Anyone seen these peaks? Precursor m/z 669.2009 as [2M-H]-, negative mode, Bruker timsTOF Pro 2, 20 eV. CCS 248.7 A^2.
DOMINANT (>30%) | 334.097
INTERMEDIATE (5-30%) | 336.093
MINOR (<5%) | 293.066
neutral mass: 335.1037
fragments: 334.097 C16H17ClN3O3-
formula: C16H18ClN3O3
rdbe: 9
groups: urea; benzene ring; morpholine; aryl chloride
smiles: Cc1noc(C)c1NC(=O)N1CCOC(c2ccccc2Cl)C1
name: 2-(2-chlorophenyl)-N-(3,5-dimethyl-1,2-oxazol-4-yl)morpholine-4-carboxamide
